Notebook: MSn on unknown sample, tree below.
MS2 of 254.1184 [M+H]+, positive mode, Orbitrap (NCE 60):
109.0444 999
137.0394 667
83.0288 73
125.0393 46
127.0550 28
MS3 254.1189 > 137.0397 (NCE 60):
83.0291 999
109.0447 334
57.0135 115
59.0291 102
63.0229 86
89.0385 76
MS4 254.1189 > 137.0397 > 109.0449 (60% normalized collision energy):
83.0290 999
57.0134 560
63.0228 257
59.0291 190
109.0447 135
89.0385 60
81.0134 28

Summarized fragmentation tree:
C13H17FNO3+ -(C5H11NO2)-> C8H6FO+ -(CO)-> C7H6F+
1. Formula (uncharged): C13H16FNO3
2. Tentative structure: Cc1cc(F)ccc1C(=O)NCC(C)(C)C(=O)O
